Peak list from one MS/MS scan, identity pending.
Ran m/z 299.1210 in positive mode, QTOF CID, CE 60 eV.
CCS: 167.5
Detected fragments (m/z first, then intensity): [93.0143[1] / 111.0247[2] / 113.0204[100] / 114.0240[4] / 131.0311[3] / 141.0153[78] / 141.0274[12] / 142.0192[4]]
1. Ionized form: [M+H]+
2. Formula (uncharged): C14H16F2N2O3
3. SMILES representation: CCOC(=O)N1CCN(C(=O)c2ccc(F)cc2F)CC1
